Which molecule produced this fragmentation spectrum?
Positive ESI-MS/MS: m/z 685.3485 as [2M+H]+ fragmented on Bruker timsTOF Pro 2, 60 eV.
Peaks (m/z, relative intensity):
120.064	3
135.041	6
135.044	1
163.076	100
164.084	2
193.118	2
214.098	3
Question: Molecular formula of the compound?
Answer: C18H22N4O3
Question: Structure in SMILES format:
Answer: Cn1cc(N2CCN(Cc3cccc4c3OCCCO4)CC2=O)cn1
Question: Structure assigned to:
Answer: 4-[(3,4-dihydro-2H-1,5-benzodioxepin-6-yl)methyl]-1-(1-methyl-1H-pyrazol-4-yl)piperazin-2-one
